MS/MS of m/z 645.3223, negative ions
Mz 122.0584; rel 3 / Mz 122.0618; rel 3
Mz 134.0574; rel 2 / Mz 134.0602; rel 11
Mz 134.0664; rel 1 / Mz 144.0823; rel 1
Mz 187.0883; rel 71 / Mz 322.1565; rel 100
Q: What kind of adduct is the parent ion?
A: [2M-H]-
Q: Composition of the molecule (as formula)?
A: C19H21N3O2
Q: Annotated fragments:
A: 322.1565 C19H20N3O2-; 187.0883 C11H11N2O-; 134.0602 C8H8NO-
Q: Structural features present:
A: amide, benzene ring, pyridine, indole
Q: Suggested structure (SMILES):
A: CCn1cc(C(=O)NCc2c(C)cc(C)[nH]c2=O)c2ccccc21
Q: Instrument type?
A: Bruker timsTOF Pro 2
Q: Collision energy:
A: stepped 20/40/60 eV
Q: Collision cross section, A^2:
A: 243.5
